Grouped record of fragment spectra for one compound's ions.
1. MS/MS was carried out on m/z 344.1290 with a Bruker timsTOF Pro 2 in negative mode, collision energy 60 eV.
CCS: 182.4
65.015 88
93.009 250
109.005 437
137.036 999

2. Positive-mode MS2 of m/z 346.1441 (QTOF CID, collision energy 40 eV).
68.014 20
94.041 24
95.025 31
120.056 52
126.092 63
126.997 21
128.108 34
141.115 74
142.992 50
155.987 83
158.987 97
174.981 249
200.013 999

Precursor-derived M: 345.1363 from 344.1290 as [M-H]-, 345.1368 from 346.1441 as [M+H]+.
Write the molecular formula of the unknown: C14H23N3O5S. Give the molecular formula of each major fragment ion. from the [M-H]- precursor, 137.036 C6H5N2O2-, 109.005 C4HN2O2-, 93.009 C4HN2O-, 65.015 C3HN2-. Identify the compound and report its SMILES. CCOC(=O)c1cn[nH]c1S(=O)(=O)N1CCOC(C(C)(C)C)C1. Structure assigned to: ethyl 5-[(2-tert-butylmorpholin-4-yl)sulfonyl]-1H-pyrazole-4-carboxylate.
